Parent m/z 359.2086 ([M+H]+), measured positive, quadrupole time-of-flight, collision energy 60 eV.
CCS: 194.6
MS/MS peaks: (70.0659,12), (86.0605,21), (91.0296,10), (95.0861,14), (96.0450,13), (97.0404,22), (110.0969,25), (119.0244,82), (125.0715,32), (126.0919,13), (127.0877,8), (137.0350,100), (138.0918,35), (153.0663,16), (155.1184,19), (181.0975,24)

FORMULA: C19H26N4O3
GROUPS: lactam; urea; pyridine; pyrrolidine
SMILES: O=C(Nc1ccc(OC2CCCC2)nc1)N1CCC(N2CCCC2=O)C1
